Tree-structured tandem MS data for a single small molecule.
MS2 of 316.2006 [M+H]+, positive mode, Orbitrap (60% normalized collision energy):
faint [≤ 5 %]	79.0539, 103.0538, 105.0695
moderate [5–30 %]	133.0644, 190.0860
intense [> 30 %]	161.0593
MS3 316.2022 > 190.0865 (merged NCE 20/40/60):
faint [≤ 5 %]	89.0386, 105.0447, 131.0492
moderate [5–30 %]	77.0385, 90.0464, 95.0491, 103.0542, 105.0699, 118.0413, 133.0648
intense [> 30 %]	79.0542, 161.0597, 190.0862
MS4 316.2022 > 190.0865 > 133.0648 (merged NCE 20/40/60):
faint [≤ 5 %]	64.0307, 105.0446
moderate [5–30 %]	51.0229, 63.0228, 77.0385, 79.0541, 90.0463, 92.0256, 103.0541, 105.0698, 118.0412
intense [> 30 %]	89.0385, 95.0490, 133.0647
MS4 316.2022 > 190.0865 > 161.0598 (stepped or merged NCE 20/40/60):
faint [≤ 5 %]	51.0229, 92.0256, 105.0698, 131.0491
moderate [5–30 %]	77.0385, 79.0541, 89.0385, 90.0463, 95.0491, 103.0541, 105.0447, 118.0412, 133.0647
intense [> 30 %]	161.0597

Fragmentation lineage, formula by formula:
C18H26N3O2+ -(C7H14N2)-> C11H12NO2+ -(C2H3NO)-> C9H9O+
C18H26N3O2+ -(C7H14N2)-> C11H12NO2+ -(CH3N)-> C10H9O2+
- What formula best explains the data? C18H25N3O2
- Proposed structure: COc1ccc(C(=O)N2CC3CCCC3(N)C2)c2c1CNCC2
